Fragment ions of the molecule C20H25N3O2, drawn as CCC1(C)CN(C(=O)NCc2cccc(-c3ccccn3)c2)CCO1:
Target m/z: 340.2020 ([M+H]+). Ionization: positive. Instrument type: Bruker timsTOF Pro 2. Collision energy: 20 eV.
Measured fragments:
major: 340.203 [C20H26N3O2+] 211.087 [C13H11N2O+] 130.123 [C7H16NO+] | moderate: 168.081 [C12H10N+] 185.108 [C12H13N2+] | minor: 272.141 [C15H18N3O2+]
